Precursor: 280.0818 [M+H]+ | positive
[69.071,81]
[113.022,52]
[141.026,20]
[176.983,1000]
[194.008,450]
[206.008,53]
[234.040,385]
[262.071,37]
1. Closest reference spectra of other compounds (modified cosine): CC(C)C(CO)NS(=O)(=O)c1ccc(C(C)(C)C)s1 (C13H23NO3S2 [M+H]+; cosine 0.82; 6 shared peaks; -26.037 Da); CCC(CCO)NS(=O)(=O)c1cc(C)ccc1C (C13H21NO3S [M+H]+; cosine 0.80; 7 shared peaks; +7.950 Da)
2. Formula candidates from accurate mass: C11H15F2NO3S (+1.6 ppm), C14H17NOS2 (-2.3 ppm), C7H14F4N3O2P (-5.2 ppm), C9H12F3N5S (-7.3 ppm), C7H15F2NO8 (-7.3 ppm); 28 CHNOPSFCl formulas within 10 ppm
3. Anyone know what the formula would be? C11H15F2NO3S
4. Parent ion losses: H2O (water) to 262.071
5. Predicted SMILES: c1cc(F)c(F)cc1S(=O)(=O)NC(CC)CCO
6. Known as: 3,4-difluoro-N-(1-hydroxypentan-3-yl)benzene-1-sulfonamide
7. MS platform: Bruker timsTOF Pro 2
8. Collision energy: 20 eV
9. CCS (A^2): 154.5
